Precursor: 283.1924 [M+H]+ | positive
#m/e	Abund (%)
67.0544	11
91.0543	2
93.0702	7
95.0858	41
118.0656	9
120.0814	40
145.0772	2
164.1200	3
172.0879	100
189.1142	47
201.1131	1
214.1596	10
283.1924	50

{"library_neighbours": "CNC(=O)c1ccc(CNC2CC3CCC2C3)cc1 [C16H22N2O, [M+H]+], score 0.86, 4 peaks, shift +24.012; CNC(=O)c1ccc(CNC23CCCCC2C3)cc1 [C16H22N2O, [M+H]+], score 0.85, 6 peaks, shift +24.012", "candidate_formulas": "C17H22N4 (+2.4 ppm), C7H20F2N10 (+3.8 ppm), C11H24F2N4O2 (-5.7 ppm), C13H28ClFN2O (-8.1 ppm); 12 CHNOPSFCl formulas within 10 ppm", "formula": "C17H22N4", "fragments": "189.1142 C10H13N4+, 172.0879 C10H10N3+, 120.0814 C8H10N+, 95.0858 C7H11+, 67.0544 C5H7+", "smiles": "c1ncn(Cc2ccc(CNC3CC4(CCC4)C3)cc2)n1", "name": "N-({4-[(1H-1,2,4-triazol-1-yl)methyl]phenyl}methyl)spiro[3.3]heptan-2-amine", "instrument": "Bruker timsTOF Pro 2", "collision_energy": "20 eV", "ccs": "180.0"}
